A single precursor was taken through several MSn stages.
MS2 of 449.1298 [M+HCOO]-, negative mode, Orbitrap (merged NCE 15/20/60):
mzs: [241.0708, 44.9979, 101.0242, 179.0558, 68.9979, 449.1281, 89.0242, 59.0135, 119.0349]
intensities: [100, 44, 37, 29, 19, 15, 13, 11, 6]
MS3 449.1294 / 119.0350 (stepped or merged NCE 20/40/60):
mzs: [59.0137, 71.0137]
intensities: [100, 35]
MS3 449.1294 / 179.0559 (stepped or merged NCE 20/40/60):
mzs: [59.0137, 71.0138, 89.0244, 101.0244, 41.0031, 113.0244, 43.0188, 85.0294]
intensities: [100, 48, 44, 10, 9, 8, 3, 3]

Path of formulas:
C18H25O13-, minus C14H18O9 gives C4H7O4-
C18H25O13-, minus C12H14O7 gives C6H11O6-
Suggest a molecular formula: C17H24O11
SMILES: COC(=O)C1=COC(OC2OC(CO)C(O)C(O)C2O)C2C(CO)=CCC12O
Name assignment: Theviridoside
